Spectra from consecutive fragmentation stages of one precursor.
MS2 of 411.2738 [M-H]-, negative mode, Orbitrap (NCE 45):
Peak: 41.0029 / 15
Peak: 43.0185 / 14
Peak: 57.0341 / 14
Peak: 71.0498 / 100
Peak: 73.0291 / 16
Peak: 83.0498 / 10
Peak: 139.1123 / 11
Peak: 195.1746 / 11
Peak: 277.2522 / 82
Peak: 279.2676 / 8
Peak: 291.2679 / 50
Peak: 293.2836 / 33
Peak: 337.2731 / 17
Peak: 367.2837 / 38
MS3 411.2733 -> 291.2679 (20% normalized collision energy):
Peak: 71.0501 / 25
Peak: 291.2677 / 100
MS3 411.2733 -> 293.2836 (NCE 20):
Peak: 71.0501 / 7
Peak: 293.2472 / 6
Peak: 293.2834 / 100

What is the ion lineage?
C23H39O6- -(C3H4O5)-> C20H35O-
C23H39O6- -(C3H2O5)-> C20H37O-
formula: C23H40O6
class: Lipids and lipid-like molecules > Prenol lipids > Diterpenoids
smiles: CC(=CC(C)CC(CO)CC(C)CC(C)C(C)O)C=C(CC(C)C(=O)O)C(=O)O
name: (2Z)-2-[(E)-11-hydroxy-6-(hydroxymethyl)-2,4,8,10-tetramethyldodec-2-enylidene]-4-methylpentanedioic acid
